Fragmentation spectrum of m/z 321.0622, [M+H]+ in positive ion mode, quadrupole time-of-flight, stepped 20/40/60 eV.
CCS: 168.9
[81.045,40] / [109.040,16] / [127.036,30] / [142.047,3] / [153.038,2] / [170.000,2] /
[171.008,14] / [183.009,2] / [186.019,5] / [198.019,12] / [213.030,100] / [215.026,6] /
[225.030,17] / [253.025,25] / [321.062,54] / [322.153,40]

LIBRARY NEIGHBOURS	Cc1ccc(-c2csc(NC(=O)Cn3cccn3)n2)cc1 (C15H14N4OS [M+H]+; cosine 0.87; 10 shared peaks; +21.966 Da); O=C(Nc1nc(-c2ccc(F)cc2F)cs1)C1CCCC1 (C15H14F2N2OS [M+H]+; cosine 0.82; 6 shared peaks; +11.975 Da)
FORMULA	C14H10F2N4OS
FRAGMENTS	253.025 C11H7F2N2OS+, 225.030 C10H7F2N2S+, 213.030 C9H7F2N2S+, 109.040 C5H5N2O+, 81.045 C4H5N2+
SMILES	c1c(-c2csc(NC(=O)Cn3cccn3)n2)ccc(F)c1F
